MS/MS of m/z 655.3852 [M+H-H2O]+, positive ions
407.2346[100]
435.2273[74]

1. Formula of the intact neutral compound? C39H52N4O6
2. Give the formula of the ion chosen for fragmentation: C39H51N4O5+
3. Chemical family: Peptidomimetics / Hybrid peptides
4. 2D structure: CC(C)CC(NC(=O)C(Cc1ccccc1)CC(O)C(Cc1ccccc1)NC(=O)OC(C)(C)C)C(=O)NC(Cc1ccccc1)C(N)=O
5. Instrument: Orbitrap ID-X
6. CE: NCE 20%
